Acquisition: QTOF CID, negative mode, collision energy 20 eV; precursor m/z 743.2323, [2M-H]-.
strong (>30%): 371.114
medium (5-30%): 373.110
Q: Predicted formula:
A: C16H17ClN8O
Q: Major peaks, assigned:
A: 371.114 C16H16ClN8O-
